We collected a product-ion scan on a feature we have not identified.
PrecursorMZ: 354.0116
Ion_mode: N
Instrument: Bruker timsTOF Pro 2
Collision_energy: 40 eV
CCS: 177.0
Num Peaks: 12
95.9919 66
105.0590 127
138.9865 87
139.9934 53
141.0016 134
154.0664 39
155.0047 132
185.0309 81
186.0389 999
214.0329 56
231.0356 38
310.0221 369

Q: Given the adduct [M-H]-, what is the neutral mass? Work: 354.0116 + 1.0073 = 355.0189 Da.
Formula: C14H13NO6S2, +1.3 ppm, RDBE 9 (one of 133 candidates at 10 ppm).
Subformula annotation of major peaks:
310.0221 C13H12NO4S2-, loss of carbon dioxide (CO2)
155.0047 C6H5NO2S-, loss of C8H7O4S
141.0016 C6H5O2S-, loss of C8H7NO4S
139.9934 C6H4O2S-, loss of C8H8NO4S
138.9865 C6H3O2S-, loss of C8H9NO4S
105.0590 C7H7N-, loss of C7H5O6S2
These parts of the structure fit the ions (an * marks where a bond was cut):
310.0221 *c1cc(C)ccc1NS(=O)(=O)c1csc(C(=O)OC)c1
141.0016 *c1csc(C(=O)OC)c1
139.9934 *c1csc(C(=O)OC)c1
138.9865 *c1csc(C(=O)OC)c1
In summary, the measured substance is COC(=O)c1cc(S(=O)(=O)Nc2ccc(C)cc2C(=O)O)cs1, of composition C14H13NO6S2.
